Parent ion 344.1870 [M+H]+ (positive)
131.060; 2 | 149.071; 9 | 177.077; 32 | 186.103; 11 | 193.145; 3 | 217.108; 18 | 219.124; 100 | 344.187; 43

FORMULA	C18H22FN5O
SMILES	c1(N2CCCC2)nc(C)c(NC(=O)Nc2ccc(C)c(F)c2)c(C)n1
INSTRUMENT	Orbitrap ID-X
COLLISION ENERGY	stepped or merged NCE 20/30/45/60
